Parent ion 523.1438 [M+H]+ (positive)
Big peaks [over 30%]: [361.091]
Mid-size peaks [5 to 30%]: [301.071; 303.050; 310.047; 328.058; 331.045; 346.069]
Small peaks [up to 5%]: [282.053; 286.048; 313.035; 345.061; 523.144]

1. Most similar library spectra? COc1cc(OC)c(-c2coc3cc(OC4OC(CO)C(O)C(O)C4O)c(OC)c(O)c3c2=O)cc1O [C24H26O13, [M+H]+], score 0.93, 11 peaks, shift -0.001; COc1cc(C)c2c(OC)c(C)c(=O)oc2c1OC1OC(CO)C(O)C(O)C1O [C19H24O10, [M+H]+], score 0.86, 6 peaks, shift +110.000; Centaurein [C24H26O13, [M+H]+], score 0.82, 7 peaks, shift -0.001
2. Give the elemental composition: C24H26O13
3. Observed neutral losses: C6H10O5 (an anhydrohexose) to 361.091
4. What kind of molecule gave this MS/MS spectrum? Isoflavonoids
5. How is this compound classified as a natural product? Shikimates and Phenylpropanoids / Isoflavonoids
6. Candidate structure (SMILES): C1(Oc2cc3occ(-c4cc(O)c(OC)c(OC)c4)c(=O)c3c(O)c2OC)OC(CO)C(O)C(O)C1O
7. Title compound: Iridin
8. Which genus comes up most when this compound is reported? Iris
9. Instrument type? Orbitrap ID-X
10. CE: NCE 15/20/60 merged
